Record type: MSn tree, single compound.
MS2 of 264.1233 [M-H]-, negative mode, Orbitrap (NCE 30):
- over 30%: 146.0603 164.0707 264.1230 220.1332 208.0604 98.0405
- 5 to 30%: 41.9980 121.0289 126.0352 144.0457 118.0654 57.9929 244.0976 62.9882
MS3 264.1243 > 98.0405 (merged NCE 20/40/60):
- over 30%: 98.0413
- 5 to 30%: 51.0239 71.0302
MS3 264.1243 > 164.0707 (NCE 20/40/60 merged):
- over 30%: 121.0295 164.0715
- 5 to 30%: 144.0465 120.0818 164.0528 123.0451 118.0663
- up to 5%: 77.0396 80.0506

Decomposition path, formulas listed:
C14H18NO4- -(C5H8O2)-> C9H10NO2-
Formula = C14H19NO4
Smiles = CC(NC(=O)OC(C)(C)C)c1ccc(C(=O)O)cc1
